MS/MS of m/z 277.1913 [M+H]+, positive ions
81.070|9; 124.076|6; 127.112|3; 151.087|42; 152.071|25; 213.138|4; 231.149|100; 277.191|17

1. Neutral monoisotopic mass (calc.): 276.1838
2. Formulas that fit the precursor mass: C16H24N2O2 (+0.9 ppm), C9H24N8S (-1.6 ppm), C13H25FN2O3 (-3.2 ppm), C11H25ClN6 (+4.0 ppm)
3. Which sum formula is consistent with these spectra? C16H24N2O2
4. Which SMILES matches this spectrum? CCOC1CCCCC1NC(=O)c1ncc(C)cc1C
5. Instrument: Orbitrap ID-X
6. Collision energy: NCE 20
